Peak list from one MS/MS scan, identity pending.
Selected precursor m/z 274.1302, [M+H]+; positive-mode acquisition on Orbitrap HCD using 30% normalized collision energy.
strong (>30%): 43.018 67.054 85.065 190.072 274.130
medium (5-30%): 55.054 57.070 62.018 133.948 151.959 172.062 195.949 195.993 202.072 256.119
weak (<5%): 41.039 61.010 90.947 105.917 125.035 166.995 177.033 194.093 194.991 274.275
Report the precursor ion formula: C13H16N5O2+. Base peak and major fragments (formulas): 190.072 C8H8N5O+; 85.065 C5H9O+; 67.054 C5H7+; 57.070 C4H9+; 43.018 C2H3O+. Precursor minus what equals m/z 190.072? C5H8O. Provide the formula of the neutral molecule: C13H15N5O2. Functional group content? amide; pyrazole. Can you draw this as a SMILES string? O=C(Nc1cnn(CC2CCCO2)c1)c1cnccn1.
